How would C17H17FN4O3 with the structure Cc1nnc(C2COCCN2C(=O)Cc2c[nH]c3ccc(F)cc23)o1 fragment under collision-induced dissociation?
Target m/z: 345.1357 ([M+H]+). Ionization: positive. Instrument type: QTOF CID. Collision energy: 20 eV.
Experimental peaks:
strong (>30%): 148.0563 86.0603
medium (5-30%): 288.1070 261.1103 261.1031 222.0646 222.0573 177.0574 170.0975 170.0949 170.0924 170.0872
weak (<5%): 85.0381
CCS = 173.1
